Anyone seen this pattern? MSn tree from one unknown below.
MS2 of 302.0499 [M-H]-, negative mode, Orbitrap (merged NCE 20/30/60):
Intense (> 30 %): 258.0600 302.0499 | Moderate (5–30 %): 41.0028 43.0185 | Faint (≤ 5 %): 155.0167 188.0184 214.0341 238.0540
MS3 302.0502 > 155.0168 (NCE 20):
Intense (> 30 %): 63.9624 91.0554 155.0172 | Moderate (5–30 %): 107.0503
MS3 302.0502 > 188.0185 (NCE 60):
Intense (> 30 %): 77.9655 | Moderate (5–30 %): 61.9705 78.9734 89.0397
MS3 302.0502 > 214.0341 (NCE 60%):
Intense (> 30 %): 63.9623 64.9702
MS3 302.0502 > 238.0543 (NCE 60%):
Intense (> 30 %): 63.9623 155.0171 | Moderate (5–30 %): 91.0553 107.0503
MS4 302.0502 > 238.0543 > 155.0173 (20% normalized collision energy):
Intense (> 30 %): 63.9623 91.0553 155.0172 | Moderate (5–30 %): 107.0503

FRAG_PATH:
C12H13FNO5S- -(C5H6FNO3)-> C7H7O2S-
C12H13FNO5S- -(C5H6O3)-> C7H7FNO2S-
C12H13FNO5S- -(C3H4O3)-> C9H9FNO2S-
C12H13FNO5S- -(CHFO2)-> C11H12NO3S- -(C4H5NO)-> C7H7O2S-
1. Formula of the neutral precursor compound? C12H14FNO5S
2. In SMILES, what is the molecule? Cc1cccc(S(=O)(=O)N2CCOC(C(=O)O)C2)c1F
